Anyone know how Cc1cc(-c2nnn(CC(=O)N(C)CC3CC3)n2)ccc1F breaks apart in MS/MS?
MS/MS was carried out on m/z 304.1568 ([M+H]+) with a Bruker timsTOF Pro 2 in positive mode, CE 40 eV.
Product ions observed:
MAJOR: m/z 84.081; 98.097; 126.092
MODERATE: m/z 70.066; 82.065; 83.073; 96.081; 98.060; 136.057; 150.072
MINOR: m/z 72.045; 84.045; 94.065; 95.050; 97.054; 165.082
